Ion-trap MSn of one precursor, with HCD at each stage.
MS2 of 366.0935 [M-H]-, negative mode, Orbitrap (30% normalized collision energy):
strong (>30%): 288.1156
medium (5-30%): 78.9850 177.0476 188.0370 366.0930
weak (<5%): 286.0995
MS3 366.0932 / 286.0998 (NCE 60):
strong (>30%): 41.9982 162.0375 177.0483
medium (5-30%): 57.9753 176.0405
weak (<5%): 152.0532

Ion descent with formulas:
C16H20N3O3S2-, minus CH4O2S gives C15H16N3OS-
1. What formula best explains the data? C16H21N3O3S2
2. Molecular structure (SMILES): Cc1cc(C)c2sc(NC(=O)C3CCCCN3S(C)(=O)=O)nc2c1
